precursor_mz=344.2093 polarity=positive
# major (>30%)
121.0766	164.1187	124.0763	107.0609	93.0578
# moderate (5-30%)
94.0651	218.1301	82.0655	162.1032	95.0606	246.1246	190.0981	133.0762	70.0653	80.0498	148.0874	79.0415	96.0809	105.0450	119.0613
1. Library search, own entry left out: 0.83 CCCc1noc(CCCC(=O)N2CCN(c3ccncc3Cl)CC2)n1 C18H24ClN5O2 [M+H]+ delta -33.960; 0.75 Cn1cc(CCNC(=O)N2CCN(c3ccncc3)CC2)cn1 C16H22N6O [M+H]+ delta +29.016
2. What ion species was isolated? [M+H]+
3. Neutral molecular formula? C18H25N5O2
4. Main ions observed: 164.1187 C9H14N3+; 124.0763 C7H10NO+; 121.0766 C7H9N2+
5. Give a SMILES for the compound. CC(C)(C)c1noc(CCC(=O)N2CCN(c3ccncc3)CC2)n1
6. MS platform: Bruker timsTOF Pro 2
7. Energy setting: 60 eV
8. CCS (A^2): 181.9
